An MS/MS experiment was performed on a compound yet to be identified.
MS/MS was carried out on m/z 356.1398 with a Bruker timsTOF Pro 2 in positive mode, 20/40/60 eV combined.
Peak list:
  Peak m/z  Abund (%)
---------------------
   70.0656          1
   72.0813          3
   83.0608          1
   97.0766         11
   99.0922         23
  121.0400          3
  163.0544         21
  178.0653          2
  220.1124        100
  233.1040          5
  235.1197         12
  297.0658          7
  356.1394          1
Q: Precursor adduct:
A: [M+H]+
Q: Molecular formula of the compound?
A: C14H21N5O4S
Q: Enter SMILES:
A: CC(C)NS(=O)(=O)N1CCN(Cc2nc(-c3ccco3)no2)CC1
